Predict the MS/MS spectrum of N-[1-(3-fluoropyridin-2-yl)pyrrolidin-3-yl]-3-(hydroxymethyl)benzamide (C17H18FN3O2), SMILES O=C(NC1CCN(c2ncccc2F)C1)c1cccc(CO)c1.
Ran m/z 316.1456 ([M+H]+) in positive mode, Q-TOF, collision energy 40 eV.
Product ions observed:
high (over 30%): 89.0392,135.0446. mid (5 to 30%): 107.0496,125.0519,165.0828.
CCS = 175.4
